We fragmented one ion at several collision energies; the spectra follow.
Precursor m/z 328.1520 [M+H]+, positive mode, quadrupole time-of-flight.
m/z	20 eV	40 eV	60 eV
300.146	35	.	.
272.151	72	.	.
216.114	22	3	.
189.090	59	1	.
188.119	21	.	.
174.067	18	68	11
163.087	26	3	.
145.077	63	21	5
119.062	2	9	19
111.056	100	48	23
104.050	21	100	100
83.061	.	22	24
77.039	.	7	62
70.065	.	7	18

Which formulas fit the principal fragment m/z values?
111.056 C5H7N2O+, 83.061 C4H7N2+, 77.039 C6H5+, 70.065 C4H8N+
Which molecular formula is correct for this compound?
C15H17N7O2
2D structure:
Cc1noc(C(C)NC(=O)C(C)n2nnc(-c3ccccc3)n2)n1
